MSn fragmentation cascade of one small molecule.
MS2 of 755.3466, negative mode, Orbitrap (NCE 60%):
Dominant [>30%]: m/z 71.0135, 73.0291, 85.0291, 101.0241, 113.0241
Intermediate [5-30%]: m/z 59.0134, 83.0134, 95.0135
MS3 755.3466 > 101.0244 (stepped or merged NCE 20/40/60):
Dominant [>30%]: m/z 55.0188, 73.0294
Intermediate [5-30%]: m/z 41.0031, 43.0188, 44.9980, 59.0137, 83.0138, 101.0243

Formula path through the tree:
C37H55O16- -(C33H50O13)-> C4H5O3-
Question: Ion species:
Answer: [M+HCOO]-
Question: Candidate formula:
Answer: C36H54O14
Question: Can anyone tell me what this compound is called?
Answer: Strophanthin K
Question: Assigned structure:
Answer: COC1CC(OC2CCC3(C=O)C4CCC5(C)C(C6=CC(=O)OC6)CCC5(O)C4CCC3(O)C2)OC(C)C1OC1OC(CO)C(O)C(O)C1O
